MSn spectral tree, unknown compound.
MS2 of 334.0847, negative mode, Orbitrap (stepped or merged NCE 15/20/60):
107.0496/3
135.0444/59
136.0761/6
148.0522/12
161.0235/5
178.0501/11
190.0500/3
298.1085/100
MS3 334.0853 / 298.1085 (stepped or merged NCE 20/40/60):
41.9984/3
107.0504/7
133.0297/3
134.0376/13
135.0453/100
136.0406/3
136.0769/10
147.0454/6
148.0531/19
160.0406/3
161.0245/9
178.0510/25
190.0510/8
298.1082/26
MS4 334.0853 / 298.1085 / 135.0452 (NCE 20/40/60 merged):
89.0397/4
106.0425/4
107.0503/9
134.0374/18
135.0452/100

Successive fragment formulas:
C17H17ClNO4-, minus ClH gives C17H16NO4-, minus C9H9NO2 gives C8H7O2-
- Give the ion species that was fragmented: [M+Cl]-
- Top-ranked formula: C17H17NO4
- What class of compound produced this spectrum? Phenylpropanoids and polyketides / Cinnamic acids and derivatives
- Write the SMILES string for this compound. O=C(C=Cc1ccc(O)c(O)c1)NCCc1ccc(O)cc1
- What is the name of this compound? n-trans-caffeoyltyramine
